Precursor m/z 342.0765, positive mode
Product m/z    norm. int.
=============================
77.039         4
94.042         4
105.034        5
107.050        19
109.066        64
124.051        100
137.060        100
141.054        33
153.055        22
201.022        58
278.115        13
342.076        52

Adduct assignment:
[M+H]+
Neutral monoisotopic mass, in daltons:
341.0682
Which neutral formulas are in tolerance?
C19H13F2NOS (+1.9 ppm), C13H15N3O6S (+3.1 ppm), C8H19ClF3N5S2 (-8.9 ppm); 96 CHNOPSFCl formulas within 10 ppm
Elemental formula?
C13H15N3O6S
Key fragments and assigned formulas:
137.060 C8H9O2+; 124.051 C5H6N3O+; 109.066 C7H9O+
Propose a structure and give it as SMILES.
c1(NS(=O)(=O)c2cc(OC)ccc2OC)cc(C(=O)O)n(C)n1
Which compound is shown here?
3-(2,5-dimethoxybenzenesulfonamido)-1-methyl-1H-pyrazole-5-carboxylic acid
MS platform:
Bruker timsTOF Pro 2
Collision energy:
20 eV
CCS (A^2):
176.3
